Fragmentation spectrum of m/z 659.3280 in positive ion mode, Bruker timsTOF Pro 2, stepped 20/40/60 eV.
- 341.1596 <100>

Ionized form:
[2M+Na]+
Determine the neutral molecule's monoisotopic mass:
318.1692
Assigned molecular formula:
C16H22N4O3
